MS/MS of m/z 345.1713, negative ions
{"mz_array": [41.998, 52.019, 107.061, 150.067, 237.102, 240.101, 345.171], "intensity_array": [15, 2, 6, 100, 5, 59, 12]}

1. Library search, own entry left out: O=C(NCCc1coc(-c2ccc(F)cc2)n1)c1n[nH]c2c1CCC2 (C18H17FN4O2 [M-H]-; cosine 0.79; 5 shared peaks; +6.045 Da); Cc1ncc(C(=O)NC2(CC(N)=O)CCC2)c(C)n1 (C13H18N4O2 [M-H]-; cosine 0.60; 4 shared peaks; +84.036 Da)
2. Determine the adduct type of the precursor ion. [M-H]-
3. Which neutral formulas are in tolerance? C21H30S2 (-0.9 ppm), C21H22N4O (-2.3 ppm), C10H27FN6O4S (-3.7 ppm); 22 CHNOPSFCl formulas within 5 ppm
4. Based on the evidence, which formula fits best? C21H22N4O
5. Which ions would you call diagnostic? 41.998 = cyanate
6. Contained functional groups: amide, benzene ring, pyridine, pyrazole
7. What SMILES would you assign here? Cc1ccc(CC(NC(=O)c2n[nH]c3c2CCC3)c2ccccn2)cc1
8. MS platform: Orbitrap ID-X
9. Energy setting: NCE 30%
